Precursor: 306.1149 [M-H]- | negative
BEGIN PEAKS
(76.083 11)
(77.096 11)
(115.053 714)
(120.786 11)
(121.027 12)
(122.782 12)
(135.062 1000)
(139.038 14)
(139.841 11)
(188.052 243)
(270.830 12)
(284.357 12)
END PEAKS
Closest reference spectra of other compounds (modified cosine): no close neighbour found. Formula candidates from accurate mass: C16H18FNO4 (+0.6 ppm), C14H20F3NOS (+1.3 ppm), C14H23F2NS2 (-5.9 ppm); 36 CHNOPSFCl formulas within 10 ppm. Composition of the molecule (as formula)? C16H18FNO4. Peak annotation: 188.052 C11H7FNO-; 135.062 C9H8F-. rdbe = 8. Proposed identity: 2-{4-[1-(3-fluorophenyl)cyclopropanecarbonyl]morpholin-2-yl}acetic acid. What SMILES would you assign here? O=C(O)CC1CN(C(=O)C2(c3cccc(F)c3)CC2)CCO1. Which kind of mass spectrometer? Bruker timsTOF Pro 2. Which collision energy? 40 eV. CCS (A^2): 179.1.
